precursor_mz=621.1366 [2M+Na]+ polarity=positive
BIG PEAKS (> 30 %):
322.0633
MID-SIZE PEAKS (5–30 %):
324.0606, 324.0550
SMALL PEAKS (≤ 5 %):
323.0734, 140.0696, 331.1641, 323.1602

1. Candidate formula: C14H15ClFNO3
2. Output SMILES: CC1(C(=O)O)CCN(C(=O)Cc2c(F)cccc2Cl)C1
3. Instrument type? Bruker timsTOF Pro 2
4. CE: 40 eV
5. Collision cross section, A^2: 224.0
